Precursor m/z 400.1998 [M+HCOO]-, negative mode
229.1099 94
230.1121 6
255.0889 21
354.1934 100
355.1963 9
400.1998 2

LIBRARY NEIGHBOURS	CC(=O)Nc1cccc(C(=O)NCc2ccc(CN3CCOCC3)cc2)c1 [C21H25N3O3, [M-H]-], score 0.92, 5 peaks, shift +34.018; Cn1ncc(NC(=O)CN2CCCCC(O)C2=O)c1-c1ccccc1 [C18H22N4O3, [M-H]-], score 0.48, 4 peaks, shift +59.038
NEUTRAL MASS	355.2008
FORMULA	C19H25N5O2
FRAGMENTS	354.1934 C19H24N5O2-, 255.0889 C13H11N4O2-, 229.1099 C12H13N4O-
SMILES	O=C(CNC(=O)NC1CCCCC1)NCc1ccc(-c2ccn[nH]2)cc1
INSTRUMENT	Bruker timsTOF Pro 2
COLLISION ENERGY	20 eV
CCS	189.2
